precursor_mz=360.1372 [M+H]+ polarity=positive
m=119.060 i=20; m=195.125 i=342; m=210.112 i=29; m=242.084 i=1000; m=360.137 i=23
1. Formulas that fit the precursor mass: C18H21N3O3S (-1.2 ppm), C12H20F3N3O6 (-1.4 ppm), C15H19F2N3O5 (+1.8 ppm), C9H20F2N7O4P (+4.7 ppm); 40 CHNOPSFCl formulas within 5 ppm
2. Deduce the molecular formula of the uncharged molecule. C18H21N3O3S
3. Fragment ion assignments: 242.084 C11H16NO3S+; 195.125 C11H17NO2+
4. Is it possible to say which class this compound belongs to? Sulfinylbenzimidazoles
5. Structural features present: methoxy; benzene ring; pyridine; imidazole
6. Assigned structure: COCCCOc1ccnc(C[S+]([O-])c2nc3ccccc3[nH]2)c1C
7. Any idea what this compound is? Rabeprazole
8. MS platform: Orbitrap ID-X
9. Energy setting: NCE 15%
